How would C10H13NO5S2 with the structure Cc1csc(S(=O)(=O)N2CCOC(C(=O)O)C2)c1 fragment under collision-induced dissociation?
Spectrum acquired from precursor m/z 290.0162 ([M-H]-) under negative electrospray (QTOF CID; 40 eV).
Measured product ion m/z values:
> 30 %:
175.9846; 202.0002
5–30 %:
77.9653; 97.0118; 160.9734; 246.0273
≤ 5 %:
63.9616; 105.9956; 128.0342
